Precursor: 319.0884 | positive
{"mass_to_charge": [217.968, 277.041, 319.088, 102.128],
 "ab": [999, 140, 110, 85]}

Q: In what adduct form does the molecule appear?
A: [M+H]+
Q: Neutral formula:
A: C13H19ClN2O3S
Q: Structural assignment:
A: CC(C)N(C(=O)CS(=O)(=O)c1ncccc1Cl)C(C)C
Q: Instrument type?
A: Bruker timsTOF Pro 2
Q: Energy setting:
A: 20 eV
Q: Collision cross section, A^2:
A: 183.7
